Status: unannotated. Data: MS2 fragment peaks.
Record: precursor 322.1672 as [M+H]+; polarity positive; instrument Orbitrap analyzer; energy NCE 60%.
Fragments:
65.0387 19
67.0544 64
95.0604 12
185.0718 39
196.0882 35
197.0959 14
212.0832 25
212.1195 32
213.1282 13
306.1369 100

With [M+H]+ as the ion type, we get M = 322.1672 - 1.0073 = 321.1599.
There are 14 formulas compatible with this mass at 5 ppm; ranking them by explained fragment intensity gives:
C18H19N5O +3.0 ppm, 100%
C10H21ClFN9 +2.1 ppm, 86%
C15H20FN5O2 -0.6 ppm, 83%
C15H28FNOS2 +0.9 ppm, 63%
C10H20F5N5O +3.5 ppm, 62%
Top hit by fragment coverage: C18H19N5O [+3.0 ppm, RDBE 12]
Formulas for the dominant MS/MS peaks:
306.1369 C17H16N5O+, loss of CH4
212.1195 C13H14N3+, loss of C5H6N2O
212.0832 C12H10N3O+, loss of C6H10N2
185.0718 C11H9N2O+, loss of C7H11N3
95.0604 C5H7N2+, loss of C13H13N3O
67.0544 C5H7+, loss of C13H13N5O
65.0387 C5H5+, loss of C13H15N5O
Substructures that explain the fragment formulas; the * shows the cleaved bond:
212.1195 *c1ccc(Nc2cc(C(C)C)ncn2)cc1
185.0718 *c1ccc(Oc2ccc(C)nn2)cc1
95.0604 *c1ccc(C)nn1
Our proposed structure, Cc1ccc(Oc2ccc(Nc3cc(C(C)C)ncn3)cc2)nn1, matches the formula C18H19N5O.
